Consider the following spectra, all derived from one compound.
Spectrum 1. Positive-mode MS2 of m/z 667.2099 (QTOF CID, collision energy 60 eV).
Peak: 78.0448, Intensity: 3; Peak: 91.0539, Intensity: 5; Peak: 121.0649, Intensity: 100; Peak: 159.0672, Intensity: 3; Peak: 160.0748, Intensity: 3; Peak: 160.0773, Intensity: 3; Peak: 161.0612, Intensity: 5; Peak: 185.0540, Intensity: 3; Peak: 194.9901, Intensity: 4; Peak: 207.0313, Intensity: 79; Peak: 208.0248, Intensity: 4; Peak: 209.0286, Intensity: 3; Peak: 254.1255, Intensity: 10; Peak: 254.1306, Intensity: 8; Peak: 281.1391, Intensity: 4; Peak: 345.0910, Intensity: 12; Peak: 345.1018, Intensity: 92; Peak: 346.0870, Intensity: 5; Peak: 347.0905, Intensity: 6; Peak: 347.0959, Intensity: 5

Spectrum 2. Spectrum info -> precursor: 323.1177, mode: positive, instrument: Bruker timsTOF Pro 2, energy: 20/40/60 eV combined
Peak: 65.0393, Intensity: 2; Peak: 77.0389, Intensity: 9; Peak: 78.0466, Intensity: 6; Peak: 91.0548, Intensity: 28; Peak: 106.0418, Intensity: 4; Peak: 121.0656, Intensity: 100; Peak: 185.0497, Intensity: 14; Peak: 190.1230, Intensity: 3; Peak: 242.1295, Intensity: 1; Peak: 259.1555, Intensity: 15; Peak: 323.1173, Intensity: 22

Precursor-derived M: 322.1103 from 667.2099 as [2M+Na]+; 322.1104 from 323.1177 as [M+H]+.
Question: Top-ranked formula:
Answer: C14H18N4O3S
Question: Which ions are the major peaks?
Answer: from the [2M+Na]+ precursor, 207.0313 C6H8N4NaOS+; 121.0649 C8H9O+; 91.0539 C7H7+
Question: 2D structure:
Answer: COc1cccc(CS(=O)(=O)NC2CCCn3ncnc32)c1
